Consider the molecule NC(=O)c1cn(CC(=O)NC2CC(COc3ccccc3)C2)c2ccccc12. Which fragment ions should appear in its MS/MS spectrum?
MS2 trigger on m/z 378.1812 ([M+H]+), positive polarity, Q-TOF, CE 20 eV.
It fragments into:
67.0544 2
107.0495 2
130.0655 48
161.0969 4
173.0718 14
175.0873 32
185.0722 2
199.0865 4
201.0667 17
213.1386 3
218.0927 15
241.1341 74
267.1128 10
284.1393 24
335.1753 71
361.1552 100
378.1815 92
Collision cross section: 192.3
